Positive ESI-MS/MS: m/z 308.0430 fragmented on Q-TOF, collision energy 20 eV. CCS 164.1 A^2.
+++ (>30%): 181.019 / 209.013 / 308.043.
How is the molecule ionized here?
[M+H]+
Best-fit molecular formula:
C9H8F3N5O2S
For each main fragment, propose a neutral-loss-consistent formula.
209.013 C7H5N4O2S+
Index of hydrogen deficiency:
7
Please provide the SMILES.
C(Nc1nnc(-c2ccon2)s1)C(=O)NCC(F)(F)F
Name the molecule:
2-{[5-(1,2-oxazol-3-yl)-1,3,4-thiadiazol-2-yl]amino}-N-(2,2,2-trifluoroethyl)acetamide
